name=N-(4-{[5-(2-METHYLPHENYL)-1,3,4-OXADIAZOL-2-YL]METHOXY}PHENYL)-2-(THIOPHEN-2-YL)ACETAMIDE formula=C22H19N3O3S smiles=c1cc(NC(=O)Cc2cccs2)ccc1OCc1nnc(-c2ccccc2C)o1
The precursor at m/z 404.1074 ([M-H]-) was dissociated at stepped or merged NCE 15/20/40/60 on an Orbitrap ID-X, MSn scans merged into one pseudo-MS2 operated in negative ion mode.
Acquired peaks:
[134.0247, 100]  [78.0349, 28]  [231.0358, 22]  [106.0299, 16]  [41.9984, 3]
